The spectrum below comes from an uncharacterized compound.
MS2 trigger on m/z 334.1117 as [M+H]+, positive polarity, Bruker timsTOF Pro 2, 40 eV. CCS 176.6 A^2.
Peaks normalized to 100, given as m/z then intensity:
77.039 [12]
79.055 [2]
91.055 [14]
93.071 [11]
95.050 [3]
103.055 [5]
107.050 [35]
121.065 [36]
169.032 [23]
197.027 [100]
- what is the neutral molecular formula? C17H19NO4S
- Structure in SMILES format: Cc1ccc(S(C)(=O)=O)cc1C(=O)N1CCCc2occc2C1
